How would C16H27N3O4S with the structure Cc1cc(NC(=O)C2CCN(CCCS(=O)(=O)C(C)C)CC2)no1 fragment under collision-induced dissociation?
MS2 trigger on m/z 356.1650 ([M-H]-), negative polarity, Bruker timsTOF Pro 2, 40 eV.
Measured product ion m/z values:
96.0330 [100] "C4H4N2O-"
300.1387 [87] "C13H22N3O3S-"
206.0939 [72] "C10H12N3O2-"
97.0407 [48] "C4H5N2O-"
150.0675 [20] "C7H8N3O-"
221.1172 [18]
107.0175 [17] "C3H7O2S-"
194.1298 [11] "C10H16N3O-"
356.1639 [10] "C16H26N3O4S-"
163.0879 [9] "C9H11N2O-"
248.1405 [7] "C13H18N3O2-"
151.0513 [7] "C7H7N2O2-"
165.0910 [7]
192.1151 [7] "C10H14N3O-"
63.9620 [5] "O2S-"
208.1092 [4] "C10H14N3O2-"
220.1110 [3]
250.1538 [2] "C13H20N3O2-"
82.0294 [2] "C4H4NO-"
164.0831 [2] "C8H10N3O-"
